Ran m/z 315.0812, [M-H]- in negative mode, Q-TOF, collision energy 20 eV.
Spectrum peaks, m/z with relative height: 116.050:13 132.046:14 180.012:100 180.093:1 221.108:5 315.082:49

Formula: C16H16N2O3S
Smiles: Cc1cc(C#N)ccc1S(=O)(=O)NC(CO)c1ccccc1
